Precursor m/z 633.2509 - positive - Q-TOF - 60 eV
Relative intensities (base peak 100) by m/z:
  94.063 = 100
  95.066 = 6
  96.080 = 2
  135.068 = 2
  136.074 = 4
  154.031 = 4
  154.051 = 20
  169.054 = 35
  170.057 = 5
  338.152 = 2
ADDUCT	[2M+Na]+
NEUTRAL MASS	305.1310
FORMULA	C14H19N5OS
GROUPS	amide; thioether; benzene ring
SMILES	CCC(C)NC(=O)CSc1nnnn1-c1ccc(C)cc1
